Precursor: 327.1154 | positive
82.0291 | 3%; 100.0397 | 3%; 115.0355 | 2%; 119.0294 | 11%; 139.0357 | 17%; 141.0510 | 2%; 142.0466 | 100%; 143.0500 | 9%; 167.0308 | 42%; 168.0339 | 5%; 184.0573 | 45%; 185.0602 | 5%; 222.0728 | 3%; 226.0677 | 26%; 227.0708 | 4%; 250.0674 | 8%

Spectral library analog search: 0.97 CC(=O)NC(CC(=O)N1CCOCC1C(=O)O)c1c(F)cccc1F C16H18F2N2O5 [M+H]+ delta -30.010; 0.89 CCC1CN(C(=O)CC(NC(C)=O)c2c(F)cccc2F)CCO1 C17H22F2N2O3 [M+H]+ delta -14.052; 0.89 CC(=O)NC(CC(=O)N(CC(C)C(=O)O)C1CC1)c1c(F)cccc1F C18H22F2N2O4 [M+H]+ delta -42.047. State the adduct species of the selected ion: [M+H]+. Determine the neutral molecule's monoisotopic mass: 326.1078. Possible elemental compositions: C13H19ClN6S (+0.2 ppm), C15H16F2N2O4 (+1.0 ppm), C15H19ClF4O (+6.3 ppm), C16H23O3PS (-7.4 ppm), C12H16FN6O2P (+7.6 ppm); 64 CHNOPSFCl formulas within 10 ppm. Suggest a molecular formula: C15H16F2N2O4. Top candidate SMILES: CC(=O)NC(CC(=O)NC1(C(=O)O)CC1)c1c(F)cccc1F. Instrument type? Bruker timsTOF Pro 2. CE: stepped 20/40/60 eV. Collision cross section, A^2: 172.6.
